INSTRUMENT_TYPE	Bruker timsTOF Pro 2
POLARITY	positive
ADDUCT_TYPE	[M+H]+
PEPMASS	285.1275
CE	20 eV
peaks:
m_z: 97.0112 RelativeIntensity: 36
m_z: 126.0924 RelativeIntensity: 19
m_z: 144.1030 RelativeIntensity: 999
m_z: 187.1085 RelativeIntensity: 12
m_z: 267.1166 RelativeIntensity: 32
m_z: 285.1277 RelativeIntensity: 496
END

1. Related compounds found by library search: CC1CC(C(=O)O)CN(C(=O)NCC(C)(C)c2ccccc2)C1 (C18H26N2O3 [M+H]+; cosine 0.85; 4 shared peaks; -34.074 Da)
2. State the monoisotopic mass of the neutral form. 284.1195
3. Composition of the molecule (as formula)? C13H20N2O3S
4. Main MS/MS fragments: 267.1166 C13H19N2O2S+, 144.1030 C7H14NO2+, 97.0112 C5H5S+
5. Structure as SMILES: CC(C(=O)NCc1cccs1)N1CC(O)CC1CO
